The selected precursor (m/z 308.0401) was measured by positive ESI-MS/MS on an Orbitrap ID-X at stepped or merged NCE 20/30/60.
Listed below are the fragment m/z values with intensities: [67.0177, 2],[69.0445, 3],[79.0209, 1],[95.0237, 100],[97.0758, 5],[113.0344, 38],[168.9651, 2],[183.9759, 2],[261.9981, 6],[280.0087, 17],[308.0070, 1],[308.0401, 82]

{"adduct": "[M+H]+", "formula": "C13H14BrN3O", "smiles": "CCn1nccc1C(=O)Nc1ccc(Br)c(C)c1"}
